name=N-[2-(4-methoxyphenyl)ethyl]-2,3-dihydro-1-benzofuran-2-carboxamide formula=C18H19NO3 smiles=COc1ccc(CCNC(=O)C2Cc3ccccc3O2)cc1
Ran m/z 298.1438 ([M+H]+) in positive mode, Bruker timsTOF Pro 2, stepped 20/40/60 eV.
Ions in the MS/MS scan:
77.0389[13] C6H5+
79.0545[13] C6H7+
91.0548[18] C7H7+
103.0548[14] C8H7+
105.0706[27] C8H9+
119.0499[10] C8H7O+
120.0574[7] C8H8O+
135.0813[100] C9H11O+
298.1440[7] C18H20NO3+
Collision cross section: 168.9
